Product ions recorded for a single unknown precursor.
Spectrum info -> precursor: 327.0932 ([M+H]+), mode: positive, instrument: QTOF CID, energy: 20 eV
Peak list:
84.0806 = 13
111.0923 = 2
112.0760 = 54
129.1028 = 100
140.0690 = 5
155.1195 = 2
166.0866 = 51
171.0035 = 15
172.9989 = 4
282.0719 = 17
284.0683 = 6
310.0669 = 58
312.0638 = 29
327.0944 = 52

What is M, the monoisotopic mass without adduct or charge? 326.0856
Elemental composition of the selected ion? C15H20ClN2O2S+
What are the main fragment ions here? 310.0669 C15H17ClNO2S+, 282.0719 C14H17ClNOS+, 166.0866 C9H12NO2+, 129.1028 C6H13N2O+, 112.0760 C6H10NO+
Fragment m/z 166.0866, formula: C9H12NO2+
Neutral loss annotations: H3N (ammonia) to 310.0669; CH3NO (formamide (or NH3 + CO)) to 282.0719
Structurally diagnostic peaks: 84.0806 = tetrahydropyridinium (piperidine type)
What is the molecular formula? C15H19ClN2O2S
RDBE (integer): 7
Which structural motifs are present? amide; thioether; benzene ring; piperidine; aryl chloride
What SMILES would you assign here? CC(Sc1cccc(Cl)c1)C(=O)N1CCCC(C(N)=O)C1
